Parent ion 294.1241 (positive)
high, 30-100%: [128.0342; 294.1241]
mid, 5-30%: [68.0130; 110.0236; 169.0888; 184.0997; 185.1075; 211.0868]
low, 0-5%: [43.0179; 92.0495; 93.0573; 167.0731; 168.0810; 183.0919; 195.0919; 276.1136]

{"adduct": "[M+H]+", "neutral_mass": "293.1164", "formula": "C17H15N3O2", "smiles": "C(=O)(Nc1ccc(Cc2ccncc2)cc1)c1ncoc1C", "instrument": "Orbitrap ID-X", "collision_energy": "merged NCE 20/45/60"}
